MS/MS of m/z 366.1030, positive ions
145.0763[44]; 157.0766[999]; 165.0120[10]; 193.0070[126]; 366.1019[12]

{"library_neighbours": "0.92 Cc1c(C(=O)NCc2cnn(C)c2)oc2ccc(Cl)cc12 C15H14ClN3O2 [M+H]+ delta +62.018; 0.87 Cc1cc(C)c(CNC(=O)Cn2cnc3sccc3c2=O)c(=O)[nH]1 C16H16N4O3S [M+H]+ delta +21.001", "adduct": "[M+H]+", "formula": "C18H15N5O2S", "rdbe": "14", "smiles": "O=C(Cn1cnc2sccc2c1=O)NCc1cnn(-c2ccccc2)c1", "instrument": "Bruker timsTOF Pro 2", "collision_energy": "20 eV", "ccs": "182.5"}
